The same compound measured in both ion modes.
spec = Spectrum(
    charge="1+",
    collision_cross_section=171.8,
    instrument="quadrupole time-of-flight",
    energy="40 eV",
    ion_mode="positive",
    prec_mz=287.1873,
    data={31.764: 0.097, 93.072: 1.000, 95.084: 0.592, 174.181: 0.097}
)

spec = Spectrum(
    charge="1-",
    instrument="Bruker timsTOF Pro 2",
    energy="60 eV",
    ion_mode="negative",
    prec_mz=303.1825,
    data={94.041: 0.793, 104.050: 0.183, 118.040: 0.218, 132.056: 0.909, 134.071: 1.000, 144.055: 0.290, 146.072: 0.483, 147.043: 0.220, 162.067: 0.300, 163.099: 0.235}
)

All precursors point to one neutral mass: 304.1906 from 287.1873 as [M+H-H2O]+, 304.1898 from 303.1825 as [M-H]-.
formula: C16H24N4O2
fragments: from the [M-H]- precursor, 162.067 C8H8N3O-, 146.072 C8H8N3-, 134.071 C7H8N3-, 132.056 C7H6N3-, 94.041 C4H4N3-
smiles: CC(C(=O)NCC1CC(c2nnc[nH]2)CC1O)=C1CCCC1
